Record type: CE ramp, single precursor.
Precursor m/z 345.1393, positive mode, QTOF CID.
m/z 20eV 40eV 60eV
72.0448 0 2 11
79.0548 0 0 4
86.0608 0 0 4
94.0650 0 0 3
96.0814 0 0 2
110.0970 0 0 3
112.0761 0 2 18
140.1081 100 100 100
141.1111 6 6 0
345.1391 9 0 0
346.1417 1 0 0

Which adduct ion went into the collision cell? [M+H]+. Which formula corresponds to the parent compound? C17H20N4O2S. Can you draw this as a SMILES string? O=C(Nc1ccccc1)c1nnc(CN2CCOCC23CCC3)s1. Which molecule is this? 5-({8-oxa-5-azaspiro[3.5]nonan-5-yl}methyl)-N-phenyl-1,3,4-thiadiazole-2-carboxamide.
